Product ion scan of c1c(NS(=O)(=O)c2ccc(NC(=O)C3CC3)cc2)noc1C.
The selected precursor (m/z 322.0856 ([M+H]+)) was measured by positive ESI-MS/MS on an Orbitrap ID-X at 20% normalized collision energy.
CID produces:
large, > 30 %: [322.0852]
medium, 5–30 %: [69.0334 / 162.0912 / 188.0816 / 224.0375]
small, ≤ 5 %: [156.0112 / 160.0755 / 161.0836 / 190.0974 / 194.0380 / 256.1079 / 262.0642]
